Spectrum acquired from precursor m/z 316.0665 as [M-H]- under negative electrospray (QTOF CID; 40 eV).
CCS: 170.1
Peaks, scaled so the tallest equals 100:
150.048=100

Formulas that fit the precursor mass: C16H13ClFN3O (+2.1 ppm), C10H15ClF3N3O3 (-5.1 ppm), C13H19NO4S2 (-5.6 ppm); 57 CHNOPSFCl formulas within 10 ppm. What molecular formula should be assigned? C16H13ClFN3O. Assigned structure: Fc1ccc2nc(NC(=O)CCc3ccccc3Cl)[nH]c2c1. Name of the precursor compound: 3-(2-chlorophenyl)-N-(6-fluoro-1H-1,3-benzodiazol-2-yl)propanamide.
